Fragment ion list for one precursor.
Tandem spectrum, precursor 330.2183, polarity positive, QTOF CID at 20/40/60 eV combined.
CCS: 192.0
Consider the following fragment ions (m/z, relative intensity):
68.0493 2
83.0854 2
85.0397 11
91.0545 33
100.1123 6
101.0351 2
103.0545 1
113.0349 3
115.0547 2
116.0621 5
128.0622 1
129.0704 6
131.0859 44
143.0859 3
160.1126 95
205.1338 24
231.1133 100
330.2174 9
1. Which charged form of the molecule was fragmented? [M+H]+
2. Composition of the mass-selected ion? C19H28N3O2+
3. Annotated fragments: 231.1133 C13H15N2O2+, 205.1338 C12H17N2O+, 160.1126 C11H14N+, 131.0859 C10H11+, 91.0545 C7H7+
4. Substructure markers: 91.0545 = benzyl/tropylium
5. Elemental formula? C19H27N3O2
6. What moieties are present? amide; tertiary amine; urea; benzene ring; pyrrolidine
7. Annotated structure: N(C(=O)CN1CCC(c2ccccc2)C1)C(=O)NC1CCCCC1
8. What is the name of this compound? 1-cyclohexyl-3-[2-(3-phenylpyrrolidin-1-yl)acetyl]urea
